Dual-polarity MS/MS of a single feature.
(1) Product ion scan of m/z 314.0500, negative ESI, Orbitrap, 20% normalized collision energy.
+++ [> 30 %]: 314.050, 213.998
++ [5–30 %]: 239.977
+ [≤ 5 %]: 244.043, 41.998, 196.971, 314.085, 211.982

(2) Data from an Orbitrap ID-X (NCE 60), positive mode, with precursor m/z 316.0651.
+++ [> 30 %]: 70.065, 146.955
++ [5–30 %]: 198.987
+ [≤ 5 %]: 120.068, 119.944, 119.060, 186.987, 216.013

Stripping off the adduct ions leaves 315.0573 from 314.0500 as [M-H]-, 315.0578 from 316.0651 as [M+H]+.
Predicted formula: C12H18BrN3O2
What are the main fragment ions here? from the [M+H]+ precursor, 198.987 C7H8BrN2+, 146.955 C3H4BrN2+, 120.068 C7H8N2+, 70.065 C4H8N+
Structure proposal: CC(C)(C)OC(=O)N1CCCC1c1ncc(Br)[nH]1
